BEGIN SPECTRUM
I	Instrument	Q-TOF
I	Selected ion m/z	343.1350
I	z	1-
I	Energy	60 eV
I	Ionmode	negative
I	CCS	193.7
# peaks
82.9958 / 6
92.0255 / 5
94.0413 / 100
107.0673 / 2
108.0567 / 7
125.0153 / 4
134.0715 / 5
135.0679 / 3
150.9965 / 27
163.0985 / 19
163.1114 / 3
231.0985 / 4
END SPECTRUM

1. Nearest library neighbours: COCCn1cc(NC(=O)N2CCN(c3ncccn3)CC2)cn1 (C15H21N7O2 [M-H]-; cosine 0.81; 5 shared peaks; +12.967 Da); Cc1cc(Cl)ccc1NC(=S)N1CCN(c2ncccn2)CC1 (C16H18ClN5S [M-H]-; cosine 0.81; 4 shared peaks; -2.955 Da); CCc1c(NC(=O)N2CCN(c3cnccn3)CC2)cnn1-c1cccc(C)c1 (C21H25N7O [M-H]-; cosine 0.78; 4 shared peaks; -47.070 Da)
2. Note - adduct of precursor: [M-H]-
3. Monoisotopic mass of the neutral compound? 344.1419
4. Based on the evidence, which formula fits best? C16H20N6OS
5. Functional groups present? urea, piperazine, thiazole, pyrimidine
6. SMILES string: O=C(Nc1nc(C2CCC2)cs1)N1CCN(c2ncccn2)CC1
